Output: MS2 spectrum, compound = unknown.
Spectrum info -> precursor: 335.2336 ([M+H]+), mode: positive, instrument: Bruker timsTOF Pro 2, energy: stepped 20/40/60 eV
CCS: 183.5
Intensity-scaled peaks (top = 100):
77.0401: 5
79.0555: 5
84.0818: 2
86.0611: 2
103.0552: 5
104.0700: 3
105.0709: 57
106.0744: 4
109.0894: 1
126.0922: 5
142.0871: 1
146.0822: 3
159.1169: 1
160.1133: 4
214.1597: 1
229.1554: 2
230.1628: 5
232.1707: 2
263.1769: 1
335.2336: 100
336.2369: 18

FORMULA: C19H30N2O3
SMILES: Cc1cccc(CN2CC(COCC(=O)N(C)C)OC(C)(C)C2)c1
NAME: 2-({6,6-dimethyl-4-[(3-methylphenyl)methyl]morpholin-2-yl}methoxy)-N,N-dimethylacetamide
